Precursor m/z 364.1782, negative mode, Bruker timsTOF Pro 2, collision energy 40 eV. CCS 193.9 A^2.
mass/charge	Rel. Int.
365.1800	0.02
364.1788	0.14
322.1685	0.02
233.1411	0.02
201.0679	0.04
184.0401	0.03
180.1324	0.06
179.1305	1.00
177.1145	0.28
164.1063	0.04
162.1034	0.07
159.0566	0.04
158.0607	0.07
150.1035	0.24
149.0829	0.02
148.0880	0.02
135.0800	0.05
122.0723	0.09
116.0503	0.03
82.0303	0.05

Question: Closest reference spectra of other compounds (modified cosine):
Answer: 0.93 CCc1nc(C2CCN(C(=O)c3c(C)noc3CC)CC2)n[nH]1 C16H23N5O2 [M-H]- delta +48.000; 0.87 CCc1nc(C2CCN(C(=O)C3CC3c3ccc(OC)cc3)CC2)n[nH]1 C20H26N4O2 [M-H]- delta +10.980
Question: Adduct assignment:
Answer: [M-H]-
Question: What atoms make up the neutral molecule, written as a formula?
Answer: C20H23N5O2
Question: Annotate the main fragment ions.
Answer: 179.1305 C9H15N4-; 177.1145 C9H13N4-; 150.1035 C8H12N3-
Question: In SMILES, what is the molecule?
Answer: CCc1nc(C2CCN(C(=O)c3c(-c4ccccc4)noc3C)CC2)n[nH]1
